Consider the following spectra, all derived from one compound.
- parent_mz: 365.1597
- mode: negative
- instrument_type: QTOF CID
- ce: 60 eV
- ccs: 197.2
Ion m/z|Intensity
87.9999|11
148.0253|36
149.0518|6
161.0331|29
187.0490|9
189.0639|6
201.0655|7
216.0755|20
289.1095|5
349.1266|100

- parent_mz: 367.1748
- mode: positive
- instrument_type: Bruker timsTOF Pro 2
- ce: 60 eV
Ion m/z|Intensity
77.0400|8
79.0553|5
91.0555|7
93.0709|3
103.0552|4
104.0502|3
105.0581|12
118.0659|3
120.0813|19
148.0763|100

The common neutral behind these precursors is 366.1670 from 365.1597 as [M-H]-; 366.1675 from 367.1748 as [M+H]+.
formula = C18H21F3N4O
fragments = from the [M-H]- precursor, 349.1266 C17H16F3N4O-, 216.0755 C9H9F3N3-, 187.0490 C8H6F3N2-, 161.0331 C6H4F3N2-, 148.0253 C5H3F3N2-
smiles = CN(C)c1ccc(C(=O)N2CCCC(c3ncc(C(F)(F)F)[nH]3)C2)cc1
